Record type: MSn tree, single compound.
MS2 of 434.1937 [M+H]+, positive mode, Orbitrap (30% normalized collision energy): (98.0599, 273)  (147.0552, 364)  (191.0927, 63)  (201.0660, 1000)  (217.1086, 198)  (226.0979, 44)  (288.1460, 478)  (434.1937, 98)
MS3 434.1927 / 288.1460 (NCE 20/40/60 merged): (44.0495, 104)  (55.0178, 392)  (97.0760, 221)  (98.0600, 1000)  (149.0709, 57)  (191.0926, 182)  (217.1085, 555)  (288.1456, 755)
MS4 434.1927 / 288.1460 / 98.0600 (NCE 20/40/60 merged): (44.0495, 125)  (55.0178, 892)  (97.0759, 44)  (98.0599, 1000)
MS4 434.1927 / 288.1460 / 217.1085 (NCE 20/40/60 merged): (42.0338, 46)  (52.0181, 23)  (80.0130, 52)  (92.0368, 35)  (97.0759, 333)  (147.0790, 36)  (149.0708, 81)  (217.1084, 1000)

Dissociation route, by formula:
C22H24N7O3+, minus C8H6N2O gives C14H18N5O2+, minus C9H10N4O gives C5H8NO+
C22H24N7O3+, minus C8H6N2O gives C14H18N5O2+, minus C3H5NO gives C11H13N4O+
- Which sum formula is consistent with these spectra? C22H23N7O3
- Any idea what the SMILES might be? Cc1cc(C)n(-c2ccc(=O)n(CCNC(=O)CCn3cnc4ccccc4c3=O)n2)n1
